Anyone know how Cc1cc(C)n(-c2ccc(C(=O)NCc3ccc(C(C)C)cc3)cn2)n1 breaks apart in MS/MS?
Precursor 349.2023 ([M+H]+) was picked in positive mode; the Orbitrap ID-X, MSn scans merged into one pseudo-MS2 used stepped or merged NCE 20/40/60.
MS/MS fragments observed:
Ion m/z,Height
51.023,84
77.038,83
78.034,103
95.060,184
96.068,138
105.070,262
133.101,126
173.095,265
174.103,82
202.097,437
333.171,296
349.202,999
